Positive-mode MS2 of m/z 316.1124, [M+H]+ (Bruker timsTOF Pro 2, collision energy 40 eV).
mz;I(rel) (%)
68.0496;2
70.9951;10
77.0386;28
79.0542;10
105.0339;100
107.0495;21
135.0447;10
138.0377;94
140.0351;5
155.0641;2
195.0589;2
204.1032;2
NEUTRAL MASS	315.1041
FORMULA	C16H17N3O2S
DIAGNOSTIC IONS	105.0339 = benzoyl; 77.0386 = phenyl
SMILES	O=C(CNC(=O)c1ccccc1)NCc1csc(C2CC2)n1
